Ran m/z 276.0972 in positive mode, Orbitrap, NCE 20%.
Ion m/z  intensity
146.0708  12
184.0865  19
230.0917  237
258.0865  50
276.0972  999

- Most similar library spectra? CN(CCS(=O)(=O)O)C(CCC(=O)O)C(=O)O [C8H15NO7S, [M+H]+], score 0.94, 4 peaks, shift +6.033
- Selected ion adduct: [M+H]+
- Top-ranked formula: C13H13N3O4
- What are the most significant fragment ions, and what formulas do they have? 258.0865 C13H12N3O3+; 230.0917 C12H12N3O2+
- Enter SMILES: O=C(O)CCC(Nc1ncnc2ccccc12)C(=O)O
